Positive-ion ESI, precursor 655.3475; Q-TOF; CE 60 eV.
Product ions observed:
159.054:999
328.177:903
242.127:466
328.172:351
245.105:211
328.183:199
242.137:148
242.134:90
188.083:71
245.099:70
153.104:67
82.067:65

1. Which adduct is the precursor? [2M+H]+
2. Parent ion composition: C34H43N10O4+
3. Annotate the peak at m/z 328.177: C17H22N5O2+
4. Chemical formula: C17H21N5O2
5. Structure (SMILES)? C1CN(C(=O)c2cn3ccc(C)cc3n2)CCC1N1CCNC1=O
